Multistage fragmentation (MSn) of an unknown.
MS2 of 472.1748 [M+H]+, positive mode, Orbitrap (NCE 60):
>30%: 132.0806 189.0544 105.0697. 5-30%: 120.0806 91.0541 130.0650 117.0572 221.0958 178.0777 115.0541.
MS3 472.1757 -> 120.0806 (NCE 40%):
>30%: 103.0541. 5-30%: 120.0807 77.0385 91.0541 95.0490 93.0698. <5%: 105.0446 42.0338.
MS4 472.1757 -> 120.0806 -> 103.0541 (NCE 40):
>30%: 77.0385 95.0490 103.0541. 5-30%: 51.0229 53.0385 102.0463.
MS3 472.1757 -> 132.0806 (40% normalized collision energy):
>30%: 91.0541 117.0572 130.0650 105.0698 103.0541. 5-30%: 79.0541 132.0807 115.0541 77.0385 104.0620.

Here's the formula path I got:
C28H26NO6+ -(C20H16O6)-> C8H10N+ -(H3N)-> C8H7+
C28H26NO6+ -(C19H16O6)-> C9H10N+
formula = C28H25NO6
class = Amino acids, peptides, and analogues
smiles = OC(=O)C(Cc1ccccc1)NC(=O)COc1ccc2c(C)c(Cc3ccccc3)c(=O)oc2c1
